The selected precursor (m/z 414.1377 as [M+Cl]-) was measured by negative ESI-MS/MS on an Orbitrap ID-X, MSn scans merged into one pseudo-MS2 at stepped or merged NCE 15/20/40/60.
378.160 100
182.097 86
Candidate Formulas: C12H28F2N3O6P (-0.2 ppm), C25H21N3O (-0.4 ppm), C17H23ClFN7 (-1.2 ppm); 39 CHNOPSFCl formulas within 5 ppm
Formula: C25H21N3O
Class: Organoheterocyclic compounds > Pyridines and derivatives > Phenylpyridines
Name: Wnt-C59
Smiles: Cc1cc(-c2ccc(CC(=O)Nc3ccc(-c4cccnc4)cc3)cc2)ccn1
